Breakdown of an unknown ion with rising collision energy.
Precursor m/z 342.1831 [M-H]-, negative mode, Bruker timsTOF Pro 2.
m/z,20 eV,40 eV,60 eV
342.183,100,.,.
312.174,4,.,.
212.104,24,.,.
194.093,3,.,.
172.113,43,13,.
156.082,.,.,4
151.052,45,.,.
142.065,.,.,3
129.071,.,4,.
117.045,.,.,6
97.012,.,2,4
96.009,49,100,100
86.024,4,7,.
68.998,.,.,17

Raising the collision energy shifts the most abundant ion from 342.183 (C19H24N3O3-) to 96.009 (C4H2NO2-).
Formula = C19H25N3O3
Name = 3-[(3-ethyl-1,2-oxazol-5-yl)methyl]-1-(2-hydroxyethyl)-1-(1,2,3,4-tetrahydronaphthalen-1-yl)urea
Smiles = CCc1cc(CNC(=O)N(CCO)C2CCCc3ccccc32)on1
